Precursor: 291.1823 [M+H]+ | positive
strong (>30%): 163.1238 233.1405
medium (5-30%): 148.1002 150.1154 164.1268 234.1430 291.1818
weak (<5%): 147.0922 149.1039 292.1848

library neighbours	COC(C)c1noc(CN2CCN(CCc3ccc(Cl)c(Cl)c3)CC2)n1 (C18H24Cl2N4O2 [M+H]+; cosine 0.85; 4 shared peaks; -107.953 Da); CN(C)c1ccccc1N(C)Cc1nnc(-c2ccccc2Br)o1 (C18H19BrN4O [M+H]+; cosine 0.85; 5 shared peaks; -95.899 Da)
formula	C15H22N4O2
smiles	CN(C)c1ccccc1N(C)Cc1nc(C(C)OC)no1
instrument	Bruker timsTOF Pro 2
collision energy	20 eV
ccs	163.2
